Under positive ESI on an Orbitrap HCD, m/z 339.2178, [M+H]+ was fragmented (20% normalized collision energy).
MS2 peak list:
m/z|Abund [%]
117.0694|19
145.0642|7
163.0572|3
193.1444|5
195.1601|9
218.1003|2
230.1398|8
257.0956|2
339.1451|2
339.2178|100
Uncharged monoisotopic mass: 338.2107. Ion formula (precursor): C20H27N4O+. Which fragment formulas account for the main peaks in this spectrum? 195.1601 C10H19N4+; 193.1444 C10H17N4+; 145.0642 C10H9O+; 117.0694 C9H9+. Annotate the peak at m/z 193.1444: C10H17N4+. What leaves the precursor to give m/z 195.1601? C10H8O. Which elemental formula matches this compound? C20H26N4O. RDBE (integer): 10. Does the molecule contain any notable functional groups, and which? amide; benzene ring; piperidine. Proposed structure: C1CN(C(=O)C2(c3ccccc3)CC2)CCC1c1nncn1CCC. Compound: 1-(1-PHENYLCYCLOPROPANECARBONYL)-4-(4-PROPYL-4H-1,2,4-TRIAZOL-3-YL)PIPERIDINE.
